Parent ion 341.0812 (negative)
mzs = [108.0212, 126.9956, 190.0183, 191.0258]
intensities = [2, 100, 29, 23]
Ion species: [M-H]-. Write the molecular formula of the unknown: C17H15ClN4O2. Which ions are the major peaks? 126.9956 C6H4ClO-. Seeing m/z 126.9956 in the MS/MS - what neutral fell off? C11H10N4O. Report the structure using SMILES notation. n1c(NC(=O)COc2ccc(Cl)cc2)ccn1Cc1ccncc1. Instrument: Bruker timsTOF Pro 2. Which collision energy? 40 eV. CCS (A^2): 188.5.
